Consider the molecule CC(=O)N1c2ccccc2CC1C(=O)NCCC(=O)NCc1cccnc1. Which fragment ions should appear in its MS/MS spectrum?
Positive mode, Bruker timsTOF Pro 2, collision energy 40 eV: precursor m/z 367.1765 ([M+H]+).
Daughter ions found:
> 92.0508 2
> 109.0769 8
> 118.0658 100
> 160.0765 7
> 163.0873 3
> 180.1139 14
> 187.0874 3
> 241.0978 2
